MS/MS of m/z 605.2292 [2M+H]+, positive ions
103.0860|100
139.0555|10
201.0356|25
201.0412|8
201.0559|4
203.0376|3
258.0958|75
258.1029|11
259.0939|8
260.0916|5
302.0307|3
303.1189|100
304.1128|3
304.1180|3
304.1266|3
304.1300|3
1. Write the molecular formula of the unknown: C13H19FN2O3S
2. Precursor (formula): C26H39F2N4O6S2+
3. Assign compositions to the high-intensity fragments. 258.0958 C12H17FNO2S+, 103.0860 C4H11N2O+
4. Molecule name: 2-{[1-(3-fluoro-4-methanesulfonylphenyl)ethyl]amino}butanamide
5. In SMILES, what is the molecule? CCC(NC(C)c1ccc(S(C)(=O)=O)c(F)c1)C(N)=O
6. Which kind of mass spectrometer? Bruker timsTOF Pro 2
7. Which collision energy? 40 eV
8. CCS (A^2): 220.5
